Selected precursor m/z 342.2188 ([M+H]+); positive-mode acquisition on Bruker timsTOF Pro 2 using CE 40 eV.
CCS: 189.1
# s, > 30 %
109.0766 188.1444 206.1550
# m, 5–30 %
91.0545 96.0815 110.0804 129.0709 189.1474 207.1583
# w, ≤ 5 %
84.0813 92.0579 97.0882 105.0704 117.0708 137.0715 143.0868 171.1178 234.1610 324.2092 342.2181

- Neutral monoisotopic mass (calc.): 341.2103
- Assigned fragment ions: 206.1550 C13H20NO+, 188.1444 C13H18N+, 137.0715 C7H9N2O+, 129.0709 C10H9+, 109.0766 C6H9N2+, 105.0704 C8H9+, 96.0815 C6H10N+, 91.0545 C7H7+
- To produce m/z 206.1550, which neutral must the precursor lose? C7H8N2O
- Is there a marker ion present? 91.0545 = benzyl/tropylium
- Which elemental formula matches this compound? C20H27N3O2
- Assigned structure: Cc1n[nH]c(C)c1CC(=O)N1CCCC(CO)(Cc2ccccc2)C1
